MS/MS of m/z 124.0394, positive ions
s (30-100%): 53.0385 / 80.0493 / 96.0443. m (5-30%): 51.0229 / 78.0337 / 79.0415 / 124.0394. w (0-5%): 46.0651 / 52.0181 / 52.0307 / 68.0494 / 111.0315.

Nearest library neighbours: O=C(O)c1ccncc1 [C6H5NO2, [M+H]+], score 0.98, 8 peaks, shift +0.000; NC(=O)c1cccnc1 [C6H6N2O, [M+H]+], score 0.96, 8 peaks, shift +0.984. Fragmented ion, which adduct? [M+H]+. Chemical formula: C6H5NO2. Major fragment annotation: 96.0443 C5H6NO+, 80.0493 C5H6N+, 78.0337 C5H4N+. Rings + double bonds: 5. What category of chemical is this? Organoheterocyclic compounds > Pyridines and derivatives > Pyridinecarboxylic acids and derivatives. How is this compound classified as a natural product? Alkaloids > Nicotinic acid alkaloids > Pyridine alkaloids. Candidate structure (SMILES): O=C(O)c1cccnc1. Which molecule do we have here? nicotinic acid. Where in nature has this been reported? Homo sapiens, Angelica sinensis, Pisum sativum, among others. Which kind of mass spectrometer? Orbitrap ID-X. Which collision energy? NCE 60%.
